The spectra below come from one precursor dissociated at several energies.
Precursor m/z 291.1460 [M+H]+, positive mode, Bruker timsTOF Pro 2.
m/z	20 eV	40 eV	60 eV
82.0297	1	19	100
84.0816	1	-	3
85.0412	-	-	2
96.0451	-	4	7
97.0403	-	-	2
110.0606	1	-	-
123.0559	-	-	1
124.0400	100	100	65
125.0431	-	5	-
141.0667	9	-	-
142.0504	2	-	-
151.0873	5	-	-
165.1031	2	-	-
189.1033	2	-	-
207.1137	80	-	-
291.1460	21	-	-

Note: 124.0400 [C6H6NO2+] is the top peak at low CE, replaced by 82.0297 [C4H4NO+] once the energy is high.
- What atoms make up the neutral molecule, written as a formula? C14H18N4O3
- What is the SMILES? Cc1nc(C(=O)NC2CCCC2Oc2cn[nH]c2)c(C)o1
